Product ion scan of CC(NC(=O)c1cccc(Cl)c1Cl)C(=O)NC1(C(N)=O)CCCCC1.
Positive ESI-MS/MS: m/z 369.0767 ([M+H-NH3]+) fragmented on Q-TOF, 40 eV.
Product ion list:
-----
m=79.0540 h=3 <C6H7+>
m=81.0707 h=2 <C6H9+>
m=98.0969 h=84 <C6H12N+>
m=172.9560 h=100 <C7H3Cl2O+>
m=215.9992 h=9 <C9H8Cl2NO+>
-----
